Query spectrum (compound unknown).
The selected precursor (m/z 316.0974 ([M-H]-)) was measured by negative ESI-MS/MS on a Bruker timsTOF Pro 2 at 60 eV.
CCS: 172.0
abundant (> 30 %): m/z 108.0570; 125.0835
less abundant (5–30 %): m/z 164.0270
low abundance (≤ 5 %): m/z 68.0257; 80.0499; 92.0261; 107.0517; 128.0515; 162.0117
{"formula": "C15H16ClN5O", "smiles": "CC(C)(NC(=O)Cc1c[nH]c2cc(Cl)ccc12)c1nnc[nH]1", "name": "2-(6-chloro-1H-indol-3-yl)-N-[2-(4H-1,2,4-triazol-3-yl)propan-2-yl]acetamide"}
